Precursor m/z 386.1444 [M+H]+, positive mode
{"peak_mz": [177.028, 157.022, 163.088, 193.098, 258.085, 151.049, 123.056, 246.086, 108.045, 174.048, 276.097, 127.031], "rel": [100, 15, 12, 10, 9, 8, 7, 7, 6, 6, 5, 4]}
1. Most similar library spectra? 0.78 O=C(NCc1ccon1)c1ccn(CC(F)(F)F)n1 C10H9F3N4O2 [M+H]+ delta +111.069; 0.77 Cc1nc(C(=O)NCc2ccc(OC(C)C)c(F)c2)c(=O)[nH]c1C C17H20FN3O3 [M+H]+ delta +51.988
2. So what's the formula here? C16H18F3N5O3
3. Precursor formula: C16H19F3N5O3+
4. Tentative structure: O=C(NC1(c2nc(C3CC3)no2)CCOCC1)c1ccnn1CC(F)(F)F
5. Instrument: Bruker timsTOF Pro 2
6. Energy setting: 40 eV
7. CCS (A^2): 180.7
